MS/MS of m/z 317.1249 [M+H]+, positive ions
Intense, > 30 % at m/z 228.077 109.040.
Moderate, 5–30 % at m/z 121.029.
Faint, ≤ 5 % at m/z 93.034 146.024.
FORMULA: C15H16N4O4
PRECURSOR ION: C15H17N4O4+
FRAGMENTS: 228.077 C12H10N3O2+, 146.024 C8H4NO2+, 109.040 C5H5N2O+
GROUPS: carboxylic acid, amide, benzene ring, pyrazole
SMILES: OC(=O)CCNC(=O)c1ccc(NC(=O)c2ccnn2C)cc1
INSTRUMENT: Bruker timsTOF Pro 2
COLLISION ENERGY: stepped 20/40/60 eV
CCS: 182.1
